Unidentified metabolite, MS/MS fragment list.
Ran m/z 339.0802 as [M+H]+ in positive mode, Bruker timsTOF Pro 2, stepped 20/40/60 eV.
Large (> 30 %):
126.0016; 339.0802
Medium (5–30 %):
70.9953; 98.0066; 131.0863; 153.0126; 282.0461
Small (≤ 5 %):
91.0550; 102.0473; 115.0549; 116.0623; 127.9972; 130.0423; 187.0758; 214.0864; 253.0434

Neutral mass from [M+H]+: 339.0802 - 1.0073 = 338.0729 Da.
Mass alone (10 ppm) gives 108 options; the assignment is C18H14N2O3S, error +1.2 ppm, RDBE 13.
Going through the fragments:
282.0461 C15H10N2O2S+, loss of C3H5O
153.0126 C6H5N2OS+, loss of C12H10O2
131.0863 C10H11+, loss of C8H4N2O3S
115.0549 C9H7+, loss of C9H8N2O3S
Record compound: 4-propyl-7-{thieno[3,2-d]pyrimidin-4-yloxy}-2H-chromen-2-one [C18H14N2O3S] o1c(=O)cc(CCC)c2ccc(Oc3ncnc4ccsc34)cc12
